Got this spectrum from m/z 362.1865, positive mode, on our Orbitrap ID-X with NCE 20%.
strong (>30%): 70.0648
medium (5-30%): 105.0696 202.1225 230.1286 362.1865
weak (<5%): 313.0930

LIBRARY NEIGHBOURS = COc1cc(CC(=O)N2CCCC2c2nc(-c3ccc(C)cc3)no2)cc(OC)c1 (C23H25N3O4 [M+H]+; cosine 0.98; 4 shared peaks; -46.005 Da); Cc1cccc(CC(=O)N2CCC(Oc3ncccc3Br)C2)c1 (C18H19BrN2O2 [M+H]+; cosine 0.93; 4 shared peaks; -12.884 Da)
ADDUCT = [M+H]+
NEUTRAL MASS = 361.1790
CANDIDATE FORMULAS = C22H23N3O2 (+0.5 ppm), C15H23N9S (-1.4 ppm), C21H28ClNO2 (-4.5 ppm), C15H20FN9O (+4.8 ppm); 29 CHNOPSFCl formulas within 5 ppm
FORMULA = C22H23N3O2
DIAGNOSTIC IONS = 70.0648 = pyrrolinium (proline/pyrrolidine immonium)
SMILES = Cc1cccc(-c2noc(C3CCCN3C(=O)C(C)c3ccccc3)n2)c1
NAME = 1-{2-[3-(3-METHYLPHENYL)-1,2,4-OXADIAZOL-5-YL]PYRROLIDIN-1-YL}-2-PHENYLPROPAN-1-ONE
